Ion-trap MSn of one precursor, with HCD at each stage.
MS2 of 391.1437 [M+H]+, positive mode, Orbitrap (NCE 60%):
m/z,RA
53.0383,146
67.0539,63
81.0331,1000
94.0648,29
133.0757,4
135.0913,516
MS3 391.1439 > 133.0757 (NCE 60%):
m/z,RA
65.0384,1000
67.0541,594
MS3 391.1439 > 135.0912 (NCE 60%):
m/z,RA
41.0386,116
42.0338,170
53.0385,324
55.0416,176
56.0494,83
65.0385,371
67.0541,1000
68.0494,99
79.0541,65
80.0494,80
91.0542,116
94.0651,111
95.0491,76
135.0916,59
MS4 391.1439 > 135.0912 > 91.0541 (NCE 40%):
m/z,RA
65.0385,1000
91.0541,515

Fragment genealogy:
C18H23N4O4S+ -(C10H14N2O4S)-> C8H9N2+
C18H23N4O4S+ -(C10H12N2O4S)-> C8H11N2+ -(CH4N2)-> C7H7+
Deduce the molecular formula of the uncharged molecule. C18H22N4O4S. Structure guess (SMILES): c12c(CN(Cc3ccco3)S(=O)(=O)c3c(C)noc3C)nn(C)c1CCC2.
